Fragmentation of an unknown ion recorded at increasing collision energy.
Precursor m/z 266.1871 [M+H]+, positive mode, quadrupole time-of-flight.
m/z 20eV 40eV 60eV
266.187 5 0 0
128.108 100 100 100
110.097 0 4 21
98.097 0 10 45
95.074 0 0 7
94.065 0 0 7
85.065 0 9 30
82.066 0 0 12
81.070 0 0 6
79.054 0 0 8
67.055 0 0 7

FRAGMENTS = 128.108 C7H14NO+, 110.097 C7H12N+, 98.097 C6H12N+, 85.065 C5H9O+, 82.066 C5H8N+
FORMULA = C14H23N3O2
SMILES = CC1CN(Cc2nc(C3CCCC3)no2)CC1CO
